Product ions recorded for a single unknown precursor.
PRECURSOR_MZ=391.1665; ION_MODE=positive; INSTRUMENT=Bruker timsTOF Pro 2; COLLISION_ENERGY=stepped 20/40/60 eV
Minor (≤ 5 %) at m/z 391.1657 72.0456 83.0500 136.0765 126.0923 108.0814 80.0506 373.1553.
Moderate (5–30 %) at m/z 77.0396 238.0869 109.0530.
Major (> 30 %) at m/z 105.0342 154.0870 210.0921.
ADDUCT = [M+H]+
FORMULA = C23H22N2O4
NAME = N-{2-[2-(furan-2-yl)morpholin-4-yl]-2-oxo-1-phenylethyl}benzamide
SMILES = O=C(NC(C(=O)N1CCOC(c2ccco2)C1)c1ccccc1)c1ccccc1
